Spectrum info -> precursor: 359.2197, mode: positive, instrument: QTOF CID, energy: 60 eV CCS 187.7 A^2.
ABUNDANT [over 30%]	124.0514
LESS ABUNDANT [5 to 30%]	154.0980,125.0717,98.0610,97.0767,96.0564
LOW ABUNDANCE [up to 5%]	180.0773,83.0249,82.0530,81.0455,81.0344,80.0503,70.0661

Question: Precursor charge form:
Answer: [M+H]+
Question: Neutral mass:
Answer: 358.2117
Question: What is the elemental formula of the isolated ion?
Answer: C18H27N6O2+
Question: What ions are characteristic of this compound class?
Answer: 70.0661 = pyrrolinium (proline/pyrrolidine immonium)
Question: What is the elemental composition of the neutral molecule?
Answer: C18H26N6O2
Question: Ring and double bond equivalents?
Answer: 9
Question: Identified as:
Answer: N-(1-cyclohexyl-4-methyl-1H-pyrazol-3-yl)-3-(3-methyl-1,2,4-oxadiazol-5-yl)pyrrolidine-1-carboxamide
Question: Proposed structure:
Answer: N(C(=O)N1CCC(c2nc(C)no2)C1)c1nn(C2CCCCC2)cc1C
